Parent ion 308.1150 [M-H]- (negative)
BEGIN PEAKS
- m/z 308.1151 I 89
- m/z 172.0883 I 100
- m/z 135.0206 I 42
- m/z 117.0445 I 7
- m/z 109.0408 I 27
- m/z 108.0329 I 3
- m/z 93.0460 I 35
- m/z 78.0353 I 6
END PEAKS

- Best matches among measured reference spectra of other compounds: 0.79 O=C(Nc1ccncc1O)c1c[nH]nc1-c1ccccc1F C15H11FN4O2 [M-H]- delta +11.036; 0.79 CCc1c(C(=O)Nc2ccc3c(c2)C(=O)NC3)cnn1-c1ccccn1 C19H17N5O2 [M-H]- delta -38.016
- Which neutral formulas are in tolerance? C16H15N5O2 (-1.0 ppm), C8H17ClFN9O (-1.9 ppm), C13H16FN5O3 (-4.7 ppm), C10H20ClN5O4 (+6.1 ppm), C12H23NO6S (-7.5 ppm); 28 CHNOPSFCl formulas within 10 ppm
- Suggest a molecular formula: C16H15N5O2
- Compound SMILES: CCc1c(C(=O)Nc2cccnc2O)cnn1-c1ccccn1
- Proper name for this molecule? 5-ethyl-N-(2-hydroxypyridin-3-yl)-1-(pyridin-2-yl)-1H-pyrazole-4-carboxamide
- Which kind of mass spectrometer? Bruker timsTOF Pro 2
- Which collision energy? 20/40/60 eV combined
- Collision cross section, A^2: 175.5
